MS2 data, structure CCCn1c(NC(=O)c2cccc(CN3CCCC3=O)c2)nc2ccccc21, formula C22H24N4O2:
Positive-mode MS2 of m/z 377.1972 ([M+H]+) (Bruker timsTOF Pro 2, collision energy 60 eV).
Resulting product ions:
m/z 119.0494[100.0] C8H7O+, 91.0545[51.6] C7H7+, 98.0604[15.1] C5H8NO+, 202.0887[7.6] C12H12NO2+, 174.0915[7.5] C11H12NO+, 146.0966[5.7] C10H12N+, 118.0655[5.6] C8H8N+, 131.0750[5.5] C9H9N+
Ion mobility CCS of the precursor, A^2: 189.8
